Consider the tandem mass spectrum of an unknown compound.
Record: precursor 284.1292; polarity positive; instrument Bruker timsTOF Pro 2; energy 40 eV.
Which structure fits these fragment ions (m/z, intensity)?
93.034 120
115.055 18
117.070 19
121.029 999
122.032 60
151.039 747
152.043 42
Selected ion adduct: [M+H]+
exact_mass_neutral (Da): 283.1208
Loss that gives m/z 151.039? C9H11N
Anyone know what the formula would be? C17H17NO3
Equivalents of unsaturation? 10
Propose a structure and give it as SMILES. O=C(NC1(c2ccccc2)CC1)c1occ2c1CCOC2
What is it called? N-(1-phenylcyclopropyl)-4H,6H,7H-furo[3,4-c]pyran-1-carboxamide
